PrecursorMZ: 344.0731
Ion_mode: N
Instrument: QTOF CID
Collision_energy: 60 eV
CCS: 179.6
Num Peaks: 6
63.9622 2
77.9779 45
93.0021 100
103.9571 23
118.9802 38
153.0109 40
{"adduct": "[M-H]-", "formula": "C15H20ClNO4S", "smiles": "CC1(C)COC(c2cccc(Cl)c2)CN1C(=O)CS(C)(=O)=O"}
